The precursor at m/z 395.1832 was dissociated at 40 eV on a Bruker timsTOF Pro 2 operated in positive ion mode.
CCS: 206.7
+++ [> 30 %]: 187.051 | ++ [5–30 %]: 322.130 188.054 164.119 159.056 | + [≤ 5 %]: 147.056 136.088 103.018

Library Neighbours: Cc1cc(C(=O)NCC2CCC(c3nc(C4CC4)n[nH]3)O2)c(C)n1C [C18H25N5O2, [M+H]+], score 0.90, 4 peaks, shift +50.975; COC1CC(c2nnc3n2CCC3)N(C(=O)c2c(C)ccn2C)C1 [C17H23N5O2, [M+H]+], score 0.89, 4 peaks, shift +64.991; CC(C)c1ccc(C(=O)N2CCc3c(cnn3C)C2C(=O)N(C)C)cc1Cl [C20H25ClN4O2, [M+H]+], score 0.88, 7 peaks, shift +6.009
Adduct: [M+H]+
Candidate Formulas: C13H28F2N2O9 (-0.9 ppm), C17H28F6OS (-1.5 ppm), C20H22N6O3 (+1.5 ppm), C16H30N2O7S (-3.7 ppm); 108 CHNOPSFCl formulas within 10 ppm
Formula: C20H22N6O3
Precursor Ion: C20H23N6O3+
Fragments: 187.051 C10H7N2O2+; 164.119 C9H14N3+; 159.056 C9H7N2O+
Smiles: c1nn(C)c2c1C(C(=O)N(C)C)N(C(=O)c1ccc(-c3nc(C)no3)cc1)CC2
